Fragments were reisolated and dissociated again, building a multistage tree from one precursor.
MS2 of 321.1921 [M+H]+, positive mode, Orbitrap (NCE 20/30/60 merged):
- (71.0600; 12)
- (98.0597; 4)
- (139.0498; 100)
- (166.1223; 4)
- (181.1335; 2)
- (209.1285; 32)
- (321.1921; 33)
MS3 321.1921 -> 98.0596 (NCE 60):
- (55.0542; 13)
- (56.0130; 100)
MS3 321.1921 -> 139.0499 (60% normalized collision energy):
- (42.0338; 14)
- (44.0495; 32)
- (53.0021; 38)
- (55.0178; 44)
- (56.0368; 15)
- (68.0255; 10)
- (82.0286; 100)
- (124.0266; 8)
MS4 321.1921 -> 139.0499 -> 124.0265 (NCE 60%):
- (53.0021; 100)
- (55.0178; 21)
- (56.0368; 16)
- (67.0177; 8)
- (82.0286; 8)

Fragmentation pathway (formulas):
C16H25N4O3+ -(C11H17N3O2)-> C5H8NO+
C16H25N4O3+ -(C10H18N2O)-> C6H7N2O2+ -(CH3)-> C5H4N2O2+
{"formula": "C16H24N4O3", "smiles": "COc1nn(C)cc1C(=O)N1CCC(C(=O)N2CCCC2)CC1"}
